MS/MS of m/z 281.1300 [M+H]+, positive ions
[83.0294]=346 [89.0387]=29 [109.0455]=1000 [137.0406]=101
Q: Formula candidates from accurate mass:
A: C15H21O3P (-0.4 ppm), C14H17FN2O3 (+1.4 ppm), C10H16N8S (+3.1 ppm), C13H22ClFO3 (-5.1 ppm), C12H17ClN6 (+8.6 ppm); 24 CHNOPSFCl formulas within 10 ppm
Q: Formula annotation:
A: C14H17FN2O3
Q: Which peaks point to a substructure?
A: 109.0455 = fluorobenzyl
Q: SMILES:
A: Cc1cc(F)cc(C(=O)N2CCCC(O)(C(N)=O)C2)c1
Q: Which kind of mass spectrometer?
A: Bruker timsTOF Pro 2
Q: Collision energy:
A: 60 eV
Q: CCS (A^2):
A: 162.0
